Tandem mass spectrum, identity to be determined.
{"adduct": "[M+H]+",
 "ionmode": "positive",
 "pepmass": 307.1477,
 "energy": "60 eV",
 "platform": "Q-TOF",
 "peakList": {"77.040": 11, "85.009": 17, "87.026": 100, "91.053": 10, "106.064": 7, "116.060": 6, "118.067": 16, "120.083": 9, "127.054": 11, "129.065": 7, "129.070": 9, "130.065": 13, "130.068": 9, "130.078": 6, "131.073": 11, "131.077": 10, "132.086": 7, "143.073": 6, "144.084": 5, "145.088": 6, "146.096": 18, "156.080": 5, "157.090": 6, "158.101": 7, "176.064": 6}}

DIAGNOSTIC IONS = 91.053 = benzyl/tropylium; 77.040 = phenyl
FORMULA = C16H22N2O2S
SMILES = O=C(Nc1ccccc1CCC)C(=O)N(C)C1CCSC1
